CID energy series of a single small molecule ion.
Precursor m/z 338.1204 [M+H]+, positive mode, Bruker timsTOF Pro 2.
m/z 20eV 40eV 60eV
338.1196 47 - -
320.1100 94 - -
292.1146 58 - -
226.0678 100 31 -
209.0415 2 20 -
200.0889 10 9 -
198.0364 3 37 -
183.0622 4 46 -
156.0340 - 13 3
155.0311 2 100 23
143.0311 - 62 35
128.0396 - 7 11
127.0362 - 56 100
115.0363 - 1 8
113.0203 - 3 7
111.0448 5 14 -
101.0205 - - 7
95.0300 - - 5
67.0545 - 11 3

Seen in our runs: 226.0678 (C11H10F2NO2+) tops the low-energy scan, 127.0362 (C7H5F2+) tops the high-energy scan.
1. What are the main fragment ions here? 320.1100 C17H16F2NO3+, 292.1146 C16H16F2NO2+, 226.0678 C11H10F2NO2+, 209.0415 C11H7F2O2+, 200.0889 C10H12F2NO+, 198.0364 C9H6F2NO2+, 183.0622 C10H9F2O+, 155.0311 C8H5F2O+
2. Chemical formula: C17H17F2NO4
3. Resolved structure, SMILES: O=C(O)C1(C(=O)N2CCC(Oc3cc(F)cc(F)c3)C2)CC=CC1
4. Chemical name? 1-[3-(3,5-difluorophenoxy)pyrrolidine-1-carbonyl]cyclopent-3-ene-1-carboxylic acid
